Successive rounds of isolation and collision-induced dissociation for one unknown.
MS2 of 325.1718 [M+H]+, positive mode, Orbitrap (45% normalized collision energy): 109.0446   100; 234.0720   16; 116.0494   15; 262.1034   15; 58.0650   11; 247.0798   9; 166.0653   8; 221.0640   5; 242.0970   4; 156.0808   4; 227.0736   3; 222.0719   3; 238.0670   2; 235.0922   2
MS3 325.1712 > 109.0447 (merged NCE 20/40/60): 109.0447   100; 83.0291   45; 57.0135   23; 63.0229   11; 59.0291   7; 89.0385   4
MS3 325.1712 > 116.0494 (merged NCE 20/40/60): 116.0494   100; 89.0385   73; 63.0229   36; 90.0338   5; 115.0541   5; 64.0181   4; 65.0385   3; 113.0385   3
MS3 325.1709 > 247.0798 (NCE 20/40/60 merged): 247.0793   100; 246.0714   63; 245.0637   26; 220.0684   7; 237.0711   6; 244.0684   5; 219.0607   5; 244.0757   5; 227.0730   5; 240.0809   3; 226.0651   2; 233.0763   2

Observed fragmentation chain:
C20H22FN2O+ -(C13H16N2O)-> C7H6F+
C20H22FN2O+ -(C12H16FNO)-> C8H6N+
C20H22FN2O+ -(C3H12NO)-> C17H10FN+
FORMULA: C20H21FN2O
SMILES: CN(C)CCCC1(c2ccc(F)cc2)OCc2cc(C#N)ccc21
NAME: Escitalopram
